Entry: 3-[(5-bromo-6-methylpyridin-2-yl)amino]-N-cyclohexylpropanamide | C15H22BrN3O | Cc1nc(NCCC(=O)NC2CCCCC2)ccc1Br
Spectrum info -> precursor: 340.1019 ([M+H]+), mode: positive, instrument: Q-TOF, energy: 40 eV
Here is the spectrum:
m/z | интенсивность | отнесение
72.0453 | 3 | C3H6NO+
154.1231 | 10 | C9H16NO+
169.9606 | 6 | C6H5BrN+
186.9871 | 54 | C6H8BrN2+
198.9870 | 100 | C7H8BrN2+
CCS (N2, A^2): 176.1
